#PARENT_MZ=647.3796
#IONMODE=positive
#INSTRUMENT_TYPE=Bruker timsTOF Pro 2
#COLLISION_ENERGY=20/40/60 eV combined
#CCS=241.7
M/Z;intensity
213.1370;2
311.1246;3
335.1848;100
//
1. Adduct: [2M+Na]+
2. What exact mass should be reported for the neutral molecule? 312.1950
3. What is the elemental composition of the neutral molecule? C18H24N4O
4. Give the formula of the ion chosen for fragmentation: C36H48N8NaO2+
5. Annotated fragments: 335.1848 C18H24N4NaO+
6. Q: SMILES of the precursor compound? CN(C(=O)Cc1ccn(C)n1)C1CCCN(c2ccccc2)C1
